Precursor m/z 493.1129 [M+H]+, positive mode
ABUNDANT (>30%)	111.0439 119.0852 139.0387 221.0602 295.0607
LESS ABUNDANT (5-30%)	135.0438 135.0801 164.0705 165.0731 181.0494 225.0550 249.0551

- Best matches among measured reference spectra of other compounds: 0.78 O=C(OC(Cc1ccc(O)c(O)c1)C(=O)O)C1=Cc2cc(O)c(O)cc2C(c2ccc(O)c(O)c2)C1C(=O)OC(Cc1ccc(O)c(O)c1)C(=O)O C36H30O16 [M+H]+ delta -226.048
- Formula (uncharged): C26H20O10
- Give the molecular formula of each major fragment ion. 295.0607 C17H11O5+; 221.0602 C15H9O2+; 111.0439 C6H7O2+
- NPClassifier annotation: Shikimates and Phenylpropanoids > Lignans
- Which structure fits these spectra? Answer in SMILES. O=C(C=Cc1ccc(O)c2oc(-c3ccc(O)c(O)c3)cc12)OC(Cc1ccc(O)c(O)c1)C(=O)O
- Which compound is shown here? Salvianolic acid C
- Best-documented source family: Lamiaceae
- MS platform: Orbitrap ID-X
- CE: stepped or merged NCE 20/30/60
